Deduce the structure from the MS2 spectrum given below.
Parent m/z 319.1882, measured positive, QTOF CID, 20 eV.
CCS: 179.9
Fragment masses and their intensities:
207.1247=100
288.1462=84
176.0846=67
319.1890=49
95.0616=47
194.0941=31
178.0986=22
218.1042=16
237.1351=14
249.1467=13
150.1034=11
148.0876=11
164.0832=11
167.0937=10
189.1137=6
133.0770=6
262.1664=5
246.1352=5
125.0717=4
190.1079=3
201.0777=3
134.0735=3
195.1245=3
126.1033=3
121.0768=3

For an [M+H]+ ion, the uncharged species has mass 319.1882 - 1.0073 = 318.1809 Da.
We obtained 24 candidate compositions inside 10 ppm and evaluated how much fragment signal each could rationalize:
C15H22N6O2 +1.6 ppm, 99%
C10H23ClN10 +4.3 ppm, 72%
C14H26N2O6 +5.8 ppm, 68%
In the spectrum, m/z 194.0941 is attributed to C9H12N3O2+ from C15H22N6O2, which C10H23ClN10 cannot reproduce.
C15H22N6O2 (+1.6 ppm, RDBE 8) gives the best fit to the product ions.
How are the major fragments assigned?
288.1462 C14H18N5O2+, loss of methylamine (CH5N)
237.1351 C11H17N4O2+, loss of C4H6N2
218.1042 C10H12N5O+, loss of C5H11NO
207.1247 C10H15N4O+, loss of C5H8N2O
194.0941 C9H12N3O2+, loss of C6H11N3
178.0986 C9H12N3O+, loss of C6H11N3O
95.0616 C5H7N2+, loss of C10H16N4O2
Which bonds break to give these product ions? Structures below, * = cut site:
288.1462 *C(=O)CC(NCc1noc(CCC)n1)C(*)c1ccnn1C
237.1351 *C1C(NCc2noc(CCC)n2)CC(=O)N1C
207.1247 *CNC1CC(=O)N(C)C1c1ccnn1C
194.0941 *C(=O)CC(*)NCc1noc(CCC)n1
Solution: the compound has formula C15H22N6O2 and SMILES CCCc1nc(CNC2CC(=O)N(C)C2c2ccnn2C)no1.
Isomers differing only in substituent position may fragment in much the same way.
